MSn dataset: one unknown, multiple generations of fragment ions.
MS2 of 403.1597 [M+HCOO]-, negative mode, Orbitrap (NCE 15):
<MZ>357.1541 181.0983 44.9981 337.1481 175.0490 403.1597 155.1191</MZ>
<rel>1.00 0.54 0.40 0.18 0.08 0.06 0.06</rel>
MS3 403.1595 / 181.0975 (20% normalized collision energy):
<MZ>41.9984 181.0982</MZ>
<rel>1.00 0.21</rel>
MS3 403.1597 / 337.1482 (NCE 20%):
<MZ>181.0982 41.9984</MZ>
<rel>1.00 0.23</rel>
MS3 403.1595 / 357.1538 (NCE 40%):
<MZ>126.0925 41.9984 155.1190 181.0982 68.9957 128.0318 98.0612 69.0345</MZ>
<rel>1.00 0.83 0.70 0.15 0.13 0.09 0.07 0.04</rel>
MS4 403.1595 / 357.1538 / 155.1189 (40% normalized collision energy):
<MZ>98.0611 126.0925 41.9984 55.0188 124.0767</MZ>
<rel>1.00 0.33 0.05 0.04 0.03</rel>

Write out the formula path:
C17H22F3N4O4-, minus C8H9F3N2O2 gives C9H13N2O2-
C17H22F3N4O4-, minus CH3FO2 gives C16H19F2N4O2-
C17H22F3N4O4-, minus CH2O2 gives C16H20F3N4O2-, minus C8H5F3N2O gives C8H15N2O-
1. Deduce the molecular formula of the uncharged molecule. C16H21F3N4O2
2. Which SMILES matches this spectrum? CCNC(=O)C1(CNC(=O)NCc2cnccc2C(F)(F)F)CCC1
